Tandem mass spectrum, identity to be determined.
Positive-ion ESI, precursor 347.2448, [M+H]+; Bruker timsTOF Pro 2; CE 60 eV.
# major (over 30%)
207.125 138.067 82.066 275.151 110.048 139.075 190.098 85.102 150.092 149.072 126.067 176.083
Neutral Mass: 346.2369
Precursor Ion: C19H31N4O2+
Fragments: 207.125 C10H15N4O+; 190.098 C10H12N3O+; 138.067 C6H8N3O+; 110.048 C5H6N2O+; 82.066 C5H8N+
Formula: C19H30N4O2
Rdbe: 7
Groups: amide, aniline nitrogen, piperazine, pyrrolidine, pyrimidine
Name: 1-[(1S,4S)-5-(6-ethoxy-2-methylpyrimidin-4-yl)-2,5-diazabicyclo[2.2.1]heptan-2-yl]-2-ethyl-2-methylbutan-1-one
Smiles: CCOc1cc(N2CC3CC2CN3C(=O)C(C)(CC)CC)nc(C)n1
